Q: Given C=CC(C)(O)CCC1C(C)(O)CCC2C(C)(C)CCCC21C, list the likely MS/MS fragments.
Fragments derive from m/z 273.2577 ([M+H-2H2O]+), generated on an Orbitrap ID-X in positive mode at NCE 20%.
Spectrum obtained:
strong (>30%): 163.148 [C12H19+] 273.258 [C20H33+] 149.133 [C11H17+]
medium (5-30%): 191.180 [C14H23+] 135.117 [C10H15+] 109.101 [C8H13+] 137.133 [C10H17+] 123.117 [C9H15+] 177.164 [C13H21+] 217.196 [C16H25+] 203.180 [C15H23+] 95.086 [C7H11+] 81.070 [C6H9+] 121.101 [C9H13+] 189.164 [C14H21+] 111.117 [C8H15+] 69.070 [C5H9+] 107.086 [C8H11+]
